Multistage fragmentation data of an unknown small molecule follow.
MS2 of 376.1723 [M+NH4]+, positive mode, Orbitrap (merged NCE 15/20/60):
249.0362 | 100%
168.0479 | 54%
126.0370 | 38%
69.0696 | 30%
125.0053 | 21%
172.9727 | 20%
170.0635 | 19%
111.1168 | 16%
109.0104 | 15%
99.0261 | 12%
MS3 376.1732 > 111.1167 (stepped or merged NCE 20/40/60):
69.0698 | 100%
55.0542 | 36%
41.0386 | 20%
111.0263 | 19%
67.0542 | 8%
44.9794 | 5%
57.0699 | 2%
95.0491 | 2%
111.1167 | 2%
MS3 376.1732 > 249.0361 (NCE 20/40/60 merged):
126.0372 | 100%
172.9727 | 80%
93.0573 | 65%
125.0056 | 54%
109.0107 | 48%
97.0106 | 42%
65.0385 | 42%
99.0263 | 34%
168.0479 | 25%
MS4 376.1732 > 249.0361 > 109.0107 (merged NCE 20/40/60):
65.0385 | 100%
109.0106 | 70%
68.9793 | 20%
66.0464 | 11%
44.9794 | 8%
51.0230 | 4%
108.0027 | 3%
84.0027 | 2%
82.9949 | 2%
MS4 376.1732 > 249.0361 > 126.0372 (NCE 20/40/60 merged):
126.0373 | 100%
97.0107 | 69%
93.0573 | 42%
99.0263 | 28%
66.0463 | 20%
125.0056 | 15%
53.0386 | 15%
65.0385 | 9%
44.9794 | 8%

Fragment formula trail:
C16H30N3O3S2+ -(C8H15N3O3S2)-> C8H15+
C16H30N3O3S2+ -(C8H17N)-> C8H13N2O3S2+ -(C2H8N2O3S)-> C6H5S+
C16H30N3O3S2+ -(C8H17N)-> C8H13N2O3S2+ -(C2H5NO3S)-> C6H8NS+
Suggest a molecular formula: C16H26N2O3S2. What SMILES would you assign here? CC(=O)NCCc1ccc(S(=O)(=O)NC2CCCCCCC2)s1.
